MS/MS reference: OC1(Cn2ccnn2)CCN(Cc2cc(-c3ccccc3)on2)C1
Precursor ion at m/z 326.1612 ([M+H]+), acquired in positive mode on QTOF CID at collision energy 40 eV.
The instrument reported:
+++ >30%: 105.034, 112.076 [C6H10NO+]
++ 5-30%: 77.039 [C6H5+], 82.066 [C5H8N+], 95.074 [C6H9N+], 96.081 [C6H10N+], 103.055, 130.066 [C9H8N+], 142.065 [C10H8N+], 153.103 [C8H13N2O+], 181.109 [C8H13N4O+], 239.118 [C15H15N2O+]
